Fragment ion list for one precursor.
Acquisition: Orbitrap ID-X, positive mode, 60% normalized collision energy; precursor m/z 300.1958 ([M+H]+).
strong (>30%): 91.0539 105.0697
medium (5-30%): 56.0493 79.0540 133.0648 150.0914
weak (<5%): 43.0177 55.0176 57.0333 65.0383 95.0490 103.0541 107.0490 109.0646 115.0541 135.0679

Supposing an [M+H]+ ion, M works out to 300.1958 - 1.0073 = 299.1885 Da.
Candidates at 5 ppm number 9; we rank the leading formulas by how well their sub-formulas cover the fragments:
C19H25NO2 0.0 ppm, 100%
C14H26ClN5 +2.8 ppm, 91%
C16H26FNO3 -3.8 ppm, 87%
C12H25N7S -2.3 ppm, 77%
C19H25NO2 explains m/z 95.0490 as C6H7O+, a fragment for which C14H26ClN5 has no subformula.
Assigned: C19H25NO2; ppm error 0.0; rings + double bonds 8.
MS2 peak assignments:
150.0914 C9H12NO+, loss of C10H14O
133.0648 C9H9O+, loss of C10H17NO
107.0490 C7H7O+, loss of C12H19NO
105.0697 C8H9+, loss of C11H17NO2
91.0539 C7H7+, loss of C12H19NO2; benzyl/tropylium
79.0540 C6H7+, loss of C13H19NO2
56.0493 C3H6N+, loss of C16H20O2
Interpreted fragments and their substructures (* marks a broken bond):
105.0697 *CCc1ccccc1
91.0539 *Cc1ccccc1
79.0540 *c1ccccc1
56.0493 *CC(C)N*
Class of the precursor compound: Phenylpropanes
Conclusion: Lopac-N-153, C19H25NO2, CC(CCc1ccccc1)NC(C)C(O)c1ccc(O)cc1.
